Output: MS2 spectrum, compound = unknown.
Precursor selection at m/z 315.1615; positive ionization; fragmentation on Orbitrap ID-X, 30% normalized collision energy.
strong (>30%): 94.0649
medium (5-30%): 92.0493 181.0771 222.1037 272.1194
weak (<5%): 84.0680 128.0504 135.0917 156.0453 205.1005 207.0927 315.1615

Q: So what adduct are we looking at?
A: [M+H]+
Q: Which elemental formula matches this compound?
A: C17H19FN4O
Q: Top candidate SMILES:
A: Cc1nc(C(=O)N2CCN(Cc3cccnc3)CC2)ccc1F
